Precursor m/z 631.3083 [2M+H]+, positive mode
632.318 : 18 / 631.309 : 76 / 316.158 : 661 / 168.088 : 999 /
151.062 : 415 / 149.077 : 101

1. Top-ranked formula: C16H18FN5O
2. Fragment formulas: 168.088 C6H10N5O+, 151.062 C6H7N4O+, 149.077 C10H10F+
3. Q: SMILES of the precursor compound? O=C(NC1CCCc2ccc(F)cc21)c1nc2n(n1)CCCN2
4. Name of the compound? N-[(1R)-7-fluoro-1,2,3,4-tetrahydronaphthalen-1-yl]-4H,5H,6H,7H-[1,2,4]triazolo[1,5-a]pyrimidine-2-carboxamide
5. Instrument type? Bruker timsTOF Pro 2
6. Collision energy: stepped 20/40/60 eV
7. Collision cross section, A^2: 263.6
